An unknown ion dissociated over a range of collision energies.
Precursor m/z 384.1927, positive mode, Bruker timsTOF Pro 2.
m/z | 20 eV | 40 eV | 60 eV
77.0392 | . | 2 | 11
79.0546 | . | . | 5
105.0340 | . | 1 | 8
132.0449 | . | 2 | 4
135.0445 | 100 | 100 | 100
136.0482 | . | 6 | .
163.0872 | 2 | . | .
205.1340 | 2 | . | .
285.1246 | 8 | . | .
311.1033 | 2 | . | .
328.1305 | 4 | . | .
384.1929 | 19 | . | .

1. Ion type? [M+H]+
2. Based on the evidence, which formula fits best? C21H25N3O4
3. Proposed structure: CC(C)(C)NC(=O)c1ccccc1NCC(=O)NCc1ccc2c(c1)OCO2
